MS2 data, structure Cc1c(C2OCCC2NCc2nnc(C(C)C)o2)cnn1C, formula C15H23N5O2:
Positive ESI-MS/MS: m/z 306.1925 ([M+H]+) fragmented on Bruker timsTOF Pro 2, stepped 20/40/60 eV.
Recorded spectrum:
109.077 (67), 148.089 (33), 163.111 (39), 164.119 (68), 176.119 (100), 276.183 (74), 288.183 (70)
